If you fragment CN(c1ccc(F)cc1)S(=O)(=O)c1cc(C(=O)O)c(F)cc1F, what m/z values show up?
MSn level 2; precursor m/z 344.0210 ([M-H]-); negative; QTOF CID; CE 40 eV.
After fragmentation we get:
INTENSE [above 30% of base peak]:
112.0121 [C6H2F2-] 124.0566 [C7H7FN-]
MODERATE [5-30%]:
175.9746 [C6H2F2O2S-] 216.0644
FAINT [below 5%]:
113.0221 128.0073
